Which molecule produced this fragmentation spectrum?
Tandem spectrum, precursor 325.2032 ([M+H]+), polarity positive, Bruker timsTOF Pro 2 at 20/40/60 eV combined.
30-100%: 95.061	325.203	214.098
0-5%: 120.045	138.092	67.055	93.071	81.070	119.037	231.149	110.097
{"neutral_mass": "324.1950", "precursor_ion": "C19H25N4O+", "fragments": "214.098 C12H12N3O+; 138.092 C8H12NO+; 120.045 C7H6NO+; 95.061 C5H7N2+; 67.055 C5H7+", "formula": "C19H24N4O", "rdbe": "10", "groups": "amide; aniline nitrogen; benzene ring; pyrrolidine; pyrazole", "smiles": "Cn1cc(CNc2ccc(C(=O)N3CC4CCCC4C3)cc2)cn1"}
